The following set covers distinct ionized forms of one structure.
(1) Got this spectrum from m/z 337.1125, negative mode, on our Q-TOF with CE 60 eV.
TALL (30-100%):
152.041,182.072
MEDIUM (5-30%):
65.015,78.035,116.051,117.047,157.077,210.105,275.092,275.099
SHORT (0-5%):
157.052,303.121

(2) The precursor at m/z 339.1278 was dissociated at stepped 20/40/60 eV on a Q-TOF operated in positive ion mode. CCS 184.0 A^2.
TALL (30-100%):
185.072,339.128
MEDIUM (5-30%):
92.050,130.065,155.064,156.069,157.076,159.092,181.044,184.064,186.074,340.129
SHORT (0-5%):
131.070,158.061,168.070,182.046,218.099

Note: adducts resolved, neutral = 338.1198 from 337.1125 as [M-H]-, 338.1205 from 339.1278 as [M+H]+.
{"formula": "C18H18N4OS", "fragments": "from the [M-H]- precursor, 182.072 C11H8N3-; 157.077 C10H9N2-; 152.041 C7H8N2S-; 78.035 C5H4N-", "smiles": "O=C(Nc1nc2c(s1)CCCC2)c1cccn1Cc1ccncc1"}
